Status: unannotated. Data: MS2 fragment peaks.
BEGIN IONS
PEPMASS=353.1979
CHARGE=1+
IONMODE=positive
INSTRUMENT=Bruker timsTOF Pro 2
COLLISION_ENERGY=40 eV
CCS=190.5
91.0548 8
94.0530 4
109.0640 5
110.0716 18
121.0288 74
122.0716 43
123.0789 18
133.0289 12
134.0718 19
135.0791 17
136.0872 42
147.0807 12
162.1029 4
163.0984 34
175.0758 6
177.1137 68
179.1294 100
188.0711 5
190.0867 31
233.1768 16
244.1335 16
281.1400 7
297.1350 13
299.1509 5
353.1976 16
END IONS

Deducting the [M+H]+ adduct from the precursor gives 353.1979 - 1.0073 = 352.1906 Da.
How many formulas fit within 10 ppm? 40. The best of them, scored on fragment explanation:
C13H24N10S 0.0 ppm, 97%
C17H25FN4O3 -1.3 ppm, 96%
C20H24N4O2 +2.0 ppm, 100%
C15H25ClN8 +4.4 ppm, 85%
C17H28N4O2S -7.6 ppm, 96%
Top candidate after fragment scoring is C20H24N4O2 at +2.0 ppm with RDBE 11.
Diagnostic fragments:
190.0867 C11H12NO2+, loss of C9H13N3
179.1294 C9H15N4+, loss of C11H10O2
177.1137 C9H13N4+, loss of C11H12O2
163.0984 C8H11N4+, loss of C12H14O2
136.0872 C7H10N3+, loss of C13H15NO2
134.0718 C7H8N3+, loss of C13H17NO2
122.0716 C6H8N3+, loss of C14H17NO2
121.0288 C7H5O2+, loss of C13H20N4
110.0716 C5H8N3+, loss of C15H17NO2
Interpreted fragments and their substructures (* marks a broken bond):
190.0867 *N(*)C(=O)c1ccccc1OCC1CC1
179.1294 *N1CCN(c2ccnc(C)n2)CC1
177.1137 *N1CCN(c2ccnc(C)n2)CC1
163.0984 *c1nccc(N2CCN(*)CC2)n1
The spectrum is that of 4-{4-[2-(cyclopropylmethoxy)benzoyl]piperazin-1-yl}-2-methylpyrimidine, C20H24N4O2, SMILES Cc1nccc(N2CCN(C(=O)c3ccccc3OCC3CC3)CC2)n1.
